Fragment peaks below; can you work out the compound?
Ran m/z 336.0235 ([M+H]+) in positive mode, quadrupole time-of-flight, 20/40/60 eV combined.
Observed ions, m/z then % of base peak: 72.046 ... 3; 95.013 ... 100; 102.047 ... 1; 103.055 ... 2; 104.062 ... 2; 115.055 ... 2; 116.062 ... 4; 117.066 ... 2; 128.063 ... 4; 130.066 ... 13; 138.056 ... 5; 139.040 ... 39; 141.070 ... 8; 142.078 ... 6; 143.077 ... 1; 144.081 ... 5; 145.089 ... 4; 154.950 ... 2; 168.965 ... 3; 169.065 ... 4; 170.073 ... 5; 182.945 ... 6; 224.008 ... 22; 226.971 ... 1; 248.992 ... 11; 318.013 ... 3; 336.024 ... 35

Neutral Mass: 335.0157
Precursor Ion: C15H15BrNO3+
Fragments: 224.008 C10H11BrN+, 182.945 C7H4BrO+, 139.040 C7H7O3+, 130.066 C9H8N+, 95.013 C5H3O2+
Formula: C15H14BrNO3
Rdbe: 9
Groups: amide, benzene ring, morpholine, furan, aryl bromide
Smiles: O=C(c1ccco1)N1CCOC(c2ccccc2Br)C1
